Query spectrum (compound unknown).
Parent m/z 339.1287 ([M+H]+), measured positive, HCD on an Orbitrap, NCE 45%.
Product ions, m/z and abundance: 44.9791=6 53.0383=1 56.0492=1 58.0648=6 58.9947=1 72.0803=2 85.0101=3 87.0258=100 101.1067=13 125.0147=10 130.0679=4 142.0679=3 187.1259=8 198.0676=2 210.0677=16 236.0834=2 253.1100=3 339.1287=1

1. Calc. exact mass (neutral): 338.1220
2. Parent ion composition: C17H24ClN2OS+
3. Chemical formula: C17H23ClN2OS
4. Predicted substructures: amide; tertiary amine; thioether; benzene ring; aryl chloride
5. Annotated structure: O=C(Cc1ccccc1Cl)N1CCCN(C2CCSC2)CC1
